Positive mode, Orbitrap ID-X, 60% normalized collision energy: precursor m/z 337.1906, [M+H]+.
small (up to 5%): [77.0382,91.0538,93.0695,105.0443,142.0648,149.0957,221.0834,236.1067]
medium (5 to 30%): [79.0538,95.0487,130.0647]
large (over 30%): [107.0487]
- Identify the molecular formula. C21H24N2O2
- Ion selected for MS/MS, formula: C21H25N2O2+
- Assigned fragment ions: 130.0647 C9H8N+; 107.0487 C7H7O+; 79.0538 C6H7+
- Telltale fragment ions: 130.0647 = indolylmethyl (quinolinium)
- Inferred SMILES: CC(C)Oc1cccc(CN(C)C(=O)Cc2c[nH]c3ccccc23)c1
